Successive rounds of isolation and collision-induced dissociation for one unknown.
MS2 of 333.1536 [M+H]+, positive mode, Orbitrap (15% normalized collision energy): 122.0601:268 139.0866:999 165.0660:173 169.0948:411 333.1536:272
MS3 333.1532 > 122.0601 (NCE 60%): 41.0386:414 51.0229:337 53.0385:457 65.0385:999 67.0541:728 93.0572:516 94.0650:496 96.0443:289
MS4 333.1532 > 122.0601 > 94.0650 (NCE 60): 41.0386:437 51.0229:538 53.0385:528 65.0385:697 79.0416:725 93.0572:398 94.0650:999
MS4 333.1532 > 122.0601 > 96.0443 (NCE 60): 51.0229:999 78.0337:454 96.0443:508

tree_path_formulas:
C14H20F3N4O2+ -(C7H12F3N3O)-> C7H8NO+ -(CO)-> C6H8N+
C14H20F3N4O2+ -(C7H12F3N3O)-> C7H8NO+ -(C2H2)-> C5H6NO+
Question: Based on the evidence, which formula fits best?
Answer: C14H19F3N4O2
Question: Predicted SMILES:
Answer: Cc1c[nH]c(=O)c(CNC(=O)NC2CCN(CC(F)(F)F)C2)c1
